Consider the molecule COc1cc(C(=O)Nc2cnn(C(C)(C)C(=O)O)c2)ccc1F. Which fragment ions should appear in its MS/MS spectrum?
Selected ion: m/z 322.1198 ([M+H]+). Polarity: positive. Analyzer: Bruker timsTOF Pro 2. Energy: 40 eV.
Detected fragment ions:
less abundant [5-30%] | 125.041 236.084 276.116
abundant [>30%] | 153.036
Collision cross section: 180.6
